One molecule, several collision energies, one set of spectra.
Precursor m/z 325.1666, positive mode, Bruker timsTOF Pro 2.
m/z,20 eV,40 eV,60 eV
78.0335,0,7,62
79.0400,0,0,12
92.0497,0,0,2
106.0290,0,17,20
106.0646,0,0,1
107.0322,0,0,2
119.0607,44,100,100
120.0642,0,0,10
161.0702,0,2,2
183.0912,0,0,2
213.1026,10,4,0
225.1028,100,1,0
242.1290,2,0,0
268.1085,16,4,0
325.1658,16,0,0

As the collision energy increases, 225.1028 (C14H13N2O+) gives way to 119.0607 (C7H7N2+) as the dominant ion.
Selected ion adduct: [M+H]+. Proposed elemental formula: C18H20N4O2. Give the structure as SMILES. C=CCNC(=O)NCc1ccc(N(C)C(=O)c2ccncc2)cc1. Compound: N-methyl-N-[4-({[(prop-2-en-1-yl)carbamoyl]amino}methyl)phenyl]pyridine-4-carboxamide.
